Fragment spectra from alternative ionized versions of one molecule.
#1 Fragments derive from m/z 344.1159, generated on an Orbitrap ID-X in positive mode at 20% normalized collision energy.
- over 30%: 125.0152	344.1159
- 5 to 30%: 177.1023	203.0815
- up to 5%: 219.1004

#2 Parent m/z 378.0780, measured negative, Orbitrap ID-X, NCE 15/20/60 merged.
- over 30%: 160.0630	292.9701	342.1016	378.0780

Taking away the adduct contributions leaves 343.1086 from 344.1159 as [M+H]+, 343.1086 from 378.0780 as [M+Cl]-.
Formula: C18H18ClN3O2
Fragments: from the [M+Cl]- precursor, 342.1016 C18H17ClN3O2-
Smiles: O=C1CCc2cc(NC(=O)NCc3ccc(Cl)cc3)ccc2N1C
